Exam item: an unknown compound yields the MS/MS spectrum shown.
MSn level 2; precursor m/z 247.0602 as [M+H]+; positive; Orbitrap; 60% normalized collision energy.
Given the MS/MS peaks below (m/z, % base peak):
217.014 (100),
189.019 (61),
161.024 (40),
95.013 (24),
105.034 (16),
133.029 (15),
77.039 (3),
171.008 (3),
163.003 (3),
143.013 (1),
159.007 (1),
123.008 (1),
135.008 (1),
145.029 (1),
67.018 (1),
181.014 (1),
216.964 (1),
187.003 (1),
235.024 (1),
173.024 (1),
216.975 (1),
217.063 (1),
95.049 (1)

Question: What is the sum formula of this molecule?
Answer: C13H10O5
Question: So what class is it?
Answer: Phenylpropanoids and polyketides > Coumarins and derivatives > Furanocoumarins
Question: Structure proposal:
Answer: COc1c2ccoc2c(OC)c2oc(=O)ccc12
Question: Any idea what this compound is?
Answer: Isopimpinellin
